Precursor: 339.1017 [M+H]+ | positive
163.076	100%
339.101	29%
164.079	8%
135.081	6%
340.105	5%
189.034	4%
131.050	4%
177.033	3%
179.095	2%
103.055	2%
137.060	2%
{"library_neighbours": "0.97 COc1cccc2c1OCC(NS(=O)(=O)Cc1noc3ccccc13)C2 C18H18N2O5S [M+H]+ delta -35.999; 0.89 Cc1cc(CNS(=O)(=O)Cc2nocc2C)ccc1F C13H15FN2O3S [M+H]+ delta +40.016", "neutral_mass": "338.0936", "formula": "C15H18N2O5S", "precursor_ion": "C15H19N2O5S+", "smiles": "COc1cccc2c1OCC(NS(=O)(=O)Cc1nocc1C)C2", "instrument": "Bruker timsTOF Pro 2", "collision_energy": "20 eV", "ccs": "167.7"}
